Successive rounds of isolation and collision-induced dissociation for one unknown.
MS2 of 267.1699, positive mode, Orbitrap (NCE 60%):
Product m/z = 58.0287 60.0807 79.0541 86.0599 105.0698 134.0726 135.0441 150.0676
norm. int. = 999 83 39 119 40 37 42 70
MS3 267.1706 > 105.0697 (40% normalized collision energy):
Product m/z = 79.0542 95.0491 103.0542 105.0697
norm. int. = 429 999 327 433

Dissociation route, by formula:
C14H23N2O3+ -(C6H14N2O3)-> C8H9+
ADDUCT: [M+H]+
FORMULA: C14H22N2O3
SMILES: C(Cc1ccc(OC)c(OC)c1)NC(=O)N(C)CC
